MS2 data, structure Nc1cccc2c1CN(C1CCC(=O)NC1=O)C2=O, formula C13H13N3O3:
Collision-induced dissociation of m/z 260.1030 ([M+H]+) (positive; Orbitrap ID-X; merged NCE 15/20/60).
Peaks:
tall [30-100%]: 149.071 [C8H9N2O+]
medium [5-30%]: 84.044 [C4H6NO+], 106.065 [C7H8N+], 131.060 [C8H7N2+], 159.092 [C10H11N2+], 187.087 [C11H11N2O+], 260.103 [C13H14N3O3+]
short [0-5%]: 104.049 [C7H6N+], 120.044 [C7H6NO+], 132.081 [C9H10N+], 147.055 [C8H7N2O+], 215.082 [C12H11N2O2+], 232.108 [C12H14N3O2+]
